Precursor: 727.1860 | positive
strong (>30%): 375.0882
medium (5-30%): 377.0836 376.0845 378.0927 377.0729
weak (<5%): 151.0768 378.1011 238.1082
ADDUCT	[2M+Na]+
FORMULA	C20H17ClN2O2
SMILES	O=C1C2C3C=CC(CC3)C2C(=O)N1Cc1ccc(Cl)c2cccnc12
NAME	4-[(5-chloroquinolin-8-yl)methyl]-4-azatricyclo[5.2.2.0,2,6]undec-8-ene-3,5-dione
INSTRUMENT	Bruker timsTOF Pro 2
COLLISION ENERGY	60 eV
CCS	259.3
